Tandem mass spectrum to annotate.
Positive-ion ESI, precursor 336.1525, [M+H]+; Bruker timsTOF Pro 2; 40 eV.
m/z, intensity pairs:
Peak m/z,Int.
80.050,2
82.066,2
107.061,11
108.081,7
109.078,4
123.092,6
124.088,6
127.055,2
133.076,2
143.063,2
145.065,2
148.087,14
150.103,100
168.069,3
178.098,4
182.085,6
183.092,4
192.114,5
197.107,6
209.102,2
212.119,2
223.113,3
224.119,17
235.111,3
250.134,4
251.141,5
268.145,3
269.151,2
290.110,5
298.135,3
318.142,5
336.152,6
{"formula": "C17H19F2N3O2", "groups": "benzene ring, morpholine, pyrimidine", "smiles": "C1COC(c2cccc(OC(F)F)c2)CN1c1ncc(C)c(C)n1", "name": "2-[3-(difluoromethoxy)phenyl]-4-(4,5-dimethylpyrimidin-2-yl)morpholine"}
